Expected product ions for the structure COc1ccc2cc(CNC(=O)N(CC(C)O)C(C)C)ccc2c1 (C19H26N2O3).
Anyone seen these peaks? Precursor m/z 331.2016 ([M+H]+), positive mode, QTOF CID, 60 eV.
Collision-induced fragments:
over 30%	128.062 [C10H8+]; 171.081 [C12H11O+]
5 to 30%	141.071 [C11H9+]; 156.057 [C11H8O+]
up to 5%	115.054 [C9H7+]; 118.124 [C6H16NO+]; 127.055 [C10H7+]
